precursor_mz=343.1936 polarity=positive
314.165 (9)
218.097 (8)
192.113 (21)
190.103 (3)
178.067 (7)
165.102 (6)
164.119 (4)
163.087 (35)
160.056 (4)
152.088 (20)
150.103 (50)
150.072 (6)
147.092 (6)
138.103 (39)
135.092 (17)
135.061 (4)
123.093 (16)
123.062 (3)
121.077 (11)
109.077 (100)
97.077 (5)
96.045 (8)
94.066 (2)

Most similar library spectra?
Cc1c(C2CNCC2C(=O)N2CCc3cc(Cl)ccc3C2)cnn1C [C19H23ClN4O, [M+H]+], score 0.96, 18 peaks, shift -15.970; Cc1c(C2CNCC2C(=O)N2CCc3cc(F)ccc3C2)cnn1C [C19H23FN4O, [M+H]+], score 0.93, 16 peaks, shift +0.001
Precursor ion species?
[M+H]+
Formulas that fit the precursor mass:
C19H23FN4O (+2.1 ppm), C19H31FS2 (+3.5 ppm), C14H30O9 (-7.8 ppm); 42 CHNOPSFCl formulas within 10 ppm
Chemical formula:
C19H23FN4O
Which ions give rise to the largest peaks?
314.165 C18H21FN3O+, 192.113 C10H14N3O+, 163.087 C9H11N2O+, 152.088 C9H11FN+, 96.045 C5H6NO+
Proposed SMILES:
Cc1c(C2CNCC2C(=O)N2CCc3ccc(F)cc3C2)cnn1C
Any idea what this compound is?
2-[(3R,4S)-4-(1,5-dimethyl-1H-pyrazol-4-yl)pyrrolidine-3-carbonyl]-7-fluoro-1,2,3,4-tetrahydroisoquinoline
Instrument:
Bruker timsTOF Pro 2
Energy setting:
40 eV
CCS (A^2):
181.9
